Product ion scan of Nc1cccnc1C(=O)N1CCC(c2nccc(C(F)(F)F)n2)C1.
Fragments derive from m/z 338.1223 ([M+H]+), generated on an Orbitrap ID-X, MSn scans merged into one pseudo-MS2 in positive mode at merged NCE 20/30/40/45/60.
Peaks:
Low abundance [up to 5%]: m/z 118.0525 121.0395 [C6H5N2O+] 149.0509 [C8H6FN2+] 150.0660 [C7H8N3O+] 187.0677
Less abundant [5 to 30%]: m/z 56.0494 [C3H6N+] 66.0337 [C4H4N+] 119.0603 [C7H7N2+] 169.0572 [C8H7F2N2+] 218.0900 [C9H11F3N3+]
Abundant [over 30%]: m/z 93.0446 [C5H5N2+] 111.0551 139.0500 189.0634 [C8H8F3N2+] 338.1220 [C15H15F3N5O+]
